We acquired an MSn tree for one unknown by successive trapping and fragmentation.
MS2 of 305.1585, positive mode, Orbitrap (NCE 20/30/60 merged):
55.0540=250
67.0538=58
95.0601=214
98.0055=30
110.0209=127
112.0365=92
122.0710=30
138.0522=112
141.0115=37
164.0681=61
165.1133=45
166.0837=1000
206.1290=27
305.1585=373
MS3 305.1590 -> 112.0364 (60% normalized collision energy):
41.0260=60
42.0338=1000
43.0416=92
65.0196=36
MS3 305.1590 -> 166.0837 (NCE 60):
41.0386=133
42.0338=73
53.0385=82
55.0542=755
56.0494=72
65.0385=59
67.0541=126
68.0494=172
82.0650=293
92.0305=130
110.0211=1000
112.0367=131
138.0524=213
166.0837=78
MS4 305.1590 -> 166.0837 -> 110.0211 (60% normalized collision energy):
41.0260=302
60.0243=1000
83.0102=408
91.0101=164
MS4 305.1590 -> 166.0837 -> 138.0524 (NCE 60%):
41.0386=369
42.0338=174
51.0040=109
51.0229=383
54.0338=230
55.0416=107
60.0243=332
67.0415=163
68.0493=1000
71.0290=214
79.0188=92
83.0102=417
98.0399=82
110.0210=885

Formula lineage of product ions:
C13H20F3N4O+ -(C10H15N3O)-> C3H5F3N+
C13H20F3N4O+ -(C6H9N3O)-> C7H11F3N+ -(C4H8)-> C3H3F3N+
C13H20F3N4O+ -(C6H9N3O)-> C7H11F3N+ -(C2H4)-> C5H7F3N+
1. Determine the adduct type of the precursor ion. [M+H]+
2. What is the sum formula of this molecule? C13H19F3N4O
3. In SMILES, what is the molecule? CC(C(=O)NC1CCN(CC(F)(F)F)CC1)n1cccn1
